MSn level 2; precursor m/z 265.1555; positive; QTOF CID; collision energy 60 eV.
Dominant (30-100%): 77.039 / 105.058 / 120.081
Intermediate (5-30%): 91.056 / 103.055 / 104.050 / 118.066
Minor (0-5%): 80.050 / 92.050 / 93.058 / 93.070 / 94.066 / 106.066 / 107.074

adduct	[M+H]+
formula	C14H20N2O3
smiles	CN(CC(=O)N1CC(O)CC1CO)c1ccccc1
